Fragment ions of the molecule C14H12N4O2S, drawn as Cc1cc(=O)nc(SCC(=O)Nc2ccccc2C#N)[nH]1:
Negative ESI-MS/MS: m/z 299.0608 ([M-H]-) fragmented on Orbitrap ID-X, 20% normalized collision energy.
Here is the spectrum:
117.0451 13 C7H5N2-
181.0067 100 C7H5N2O2S-
225.0770 42
